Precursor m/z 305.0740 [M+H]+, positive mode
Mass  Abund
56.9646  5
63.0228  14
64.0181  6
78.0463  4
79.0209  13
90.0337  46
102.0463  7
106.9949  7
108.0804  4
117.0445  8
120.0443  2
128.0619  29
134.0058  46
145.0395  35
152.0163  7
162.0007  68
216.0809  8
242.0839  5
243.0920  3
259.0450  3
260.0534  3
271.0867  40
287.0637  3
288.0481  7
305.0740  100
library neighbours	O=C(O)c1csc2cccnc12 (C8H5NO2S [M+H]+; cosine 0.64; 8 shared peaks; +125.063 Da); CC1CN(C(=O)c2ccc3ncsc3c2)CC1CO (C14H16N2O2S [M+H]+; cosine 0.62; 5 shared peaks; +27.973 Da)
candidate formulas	C18H12N2OS (-1.0 ppm), C12H17ClF4S (-2.8 ppm), C8H18FN2O5PS (+3.0 ppm), C14H15ClF2O3 (-3.5 ppm); 34 CHNOPSFCl formulas within 5 ppm
formula	C18H12N2OS
fragments	288.0481 C18H10NOS+, 287.0637 C18H11N2S+, 271.0867 C18H11N2O+, 242.0839 C17H10N2+, 162.0007 C8H4NOS+, 145.0395 C8H5N2O+, 128.0619 C10H8+, 117.0445 C7H5N2+
smiles	n1c(S)n(-c2cccc3ccccc23)c(=O)c2ccccc12
name	2-mercapto-3-(1-naphthyl)quinazolin-4(3H)-one
instrument	Orbitrap ID-X, MSn scans merged into one pseudo-MS2
collision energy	merged NCE 20/40/45/60
